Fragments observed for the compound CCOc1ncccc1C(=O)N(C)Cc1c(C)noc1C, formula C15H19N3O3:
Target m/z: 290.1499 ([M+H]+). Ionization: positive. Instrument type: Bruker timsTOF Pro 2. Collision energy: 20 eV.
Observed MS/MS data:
# w (0-5%)
138.091 169.135 193.098 [C10H13N2O2+]
# m (5-30%)
68.050 [C4H6N+] 122.025 [C6H4NO2+] 135.056 [C7H7N2O+] 181.098 [C9H13N2O2+] 290.151 [C15H20N3O3+]
# s (30-100%)
110.061 [C6H8NO+] 150.056 [C8H8NO2+] 153.067 [C7H9N2O2+]
